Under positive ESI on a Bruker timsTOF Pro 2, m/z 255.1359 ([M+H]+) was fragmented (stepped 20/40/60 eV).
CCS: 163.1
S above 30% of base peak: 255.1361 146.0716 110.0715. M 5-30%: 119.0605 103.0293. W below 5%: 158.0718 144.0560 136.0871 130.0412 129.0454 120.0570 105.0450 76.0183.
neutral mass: 254.1280
precursor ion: C13H15N6+
fragments: 146.0716 C8H8N3+; 110.0715 C5H8N3+; 103.0293 C6H3N2+
formula: C13H14N6
groups: aniline nitrogen; nitrile; pyridine
smiles: CCc1nnc2n1CCN(c1ccc(C#N)cn1)C2
